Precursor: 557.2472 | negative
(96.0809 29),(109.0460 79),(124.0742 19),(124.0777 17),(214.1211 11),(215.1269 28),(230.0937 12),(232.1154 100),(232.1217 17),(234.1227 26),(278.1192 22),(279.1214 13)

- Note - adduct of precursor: [2M-H]-
- What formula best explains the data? C15H18FNO3
- Which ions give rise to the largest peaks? 109.0460 C7H6F-; 96.0809 C6H10N-
- Which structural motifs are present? carboxylic acid; amide; benzene ring; piperidine; aryl fluoride
- Which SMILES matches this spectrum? C(=O)(O)C1C(C)CCCN1C(=O)c1cc(C)cc(F)c1
- Proper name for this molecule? 1-(3-fluoro-5-methylbenzoyl)-3-methylpiperidine-2-carboxylic acid
- Instrument: Bruker timsTOF Pro 2
- Collision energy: 60 eV
- Collision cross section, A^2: 225.0
